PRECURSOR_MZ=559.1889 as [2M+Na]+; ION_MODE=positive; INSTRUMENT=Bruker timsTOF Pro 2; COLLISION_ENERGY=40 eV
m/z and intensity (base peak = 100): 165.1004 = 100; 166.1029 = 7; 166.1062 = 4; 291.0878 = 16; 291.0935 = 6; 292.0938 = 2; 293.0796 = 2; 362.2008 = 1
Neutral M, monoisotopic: 268.0994
So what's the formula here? C11H16N4O2S
Write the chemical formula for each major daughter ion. 165.1004 C7H14N2NaO+
What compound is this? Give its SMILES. CCN1CCCN(C(=O)Nc2nccs2)CC1=O
